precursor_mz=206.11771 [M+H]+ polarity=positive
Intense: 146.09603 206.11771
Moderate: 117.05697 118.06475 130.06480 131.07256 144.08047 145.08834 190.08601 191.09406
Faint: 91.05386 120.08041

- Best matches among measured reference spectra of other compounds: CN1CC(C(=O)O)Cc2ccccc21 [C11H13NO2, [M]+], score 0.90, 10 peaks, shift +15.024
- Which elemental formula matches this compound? C12H15NO2
- Which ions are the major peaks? 191.09406 C11H13NO2+, 146.09603 C10H12N+, 145.08834 C10H11N+, 144.08047 C10H10N+, 131.07256 C9H9N+, 130.06480 C9H8N+, 118.06475 C8H8N+, 117.05697 C8H7N+
- Elucidated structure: CN(C)c1ccc(C2(C(=O)O)CC2)cc1
- Instrument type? Orbitrap ID-X
- Energy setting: stepped or merged NCE 20/45/60
